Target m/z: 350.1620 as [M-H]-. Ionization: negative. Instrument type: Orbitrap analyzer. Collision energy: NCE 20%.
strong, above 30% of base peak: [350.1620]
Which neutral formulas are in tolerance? C15H26FNO7 (-0.2 ppm), C19H21N5O2 (-0.7 ppm), C12H26F4N3O2P (-1.7 ppm), C16H30FNO2S2 (-2.6 ppm), C13H27Cl2N7 (-3.5 ppm); 19 CHNOPSFCl formulas within 5 ppm
From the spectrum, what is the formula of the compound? C19H21N5O2
Molecular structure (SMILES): Cc1cc(C(=O)NCC(C)C)ccc1NC(=O)c1ccc2[nH]ncc2n1
What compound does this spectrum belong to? N-{2-methyl-4-[(2-methylpropyl)carbamoyl]phenyl}-1H-pyrazolo[4,3-b]pyridine-5-carboxamide
